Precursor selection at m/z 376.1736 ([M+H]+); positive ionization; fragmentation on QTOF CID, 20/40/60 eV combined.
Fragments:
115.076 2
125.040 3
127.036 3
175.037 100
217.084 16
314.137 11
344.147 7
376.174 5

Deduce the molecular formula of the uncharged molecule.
C18H24F3NO4
2D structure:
COC1(C(=O)NCc2ccc(OC(C)C)cc2C(F)(F)F)CCOCC1
